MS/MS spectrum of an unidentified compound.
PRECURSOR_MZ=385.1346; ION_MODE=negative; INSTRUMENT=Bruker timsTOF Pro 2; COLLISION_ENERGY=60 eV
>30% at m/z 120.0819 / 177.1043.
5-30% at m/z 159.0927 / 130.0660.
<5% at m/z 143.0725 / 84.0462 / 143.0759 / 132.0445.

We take [M-H]-, so the intact neutral weighs 385.1346 + 1.0073 = 386.1419 Da.
Of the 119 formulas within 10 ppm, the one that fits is C19H22N4O3S (+1.6 ppm, RDBE 11).
Subformula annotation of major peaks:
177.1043 C10H13N2O-, loss of C9H8N2O2S
159.0927 C10H11N2-, loss of C9H10N2O3S
130.0660 C9H8N-, loss of C10H13N3O3S
120.0819 C8H10N-, loss of C11H11N3O3S
Cleavage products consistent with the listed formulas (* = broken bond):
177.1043 *NCC(=O)Nc1ccccc1CC
120.0819 *Nc1ccccc1CC
Final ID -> CCc1ccccc1NC(=O)CNC(=O)Cc1csc(N2CCCC2=O)n1 | C19H22N4O3S
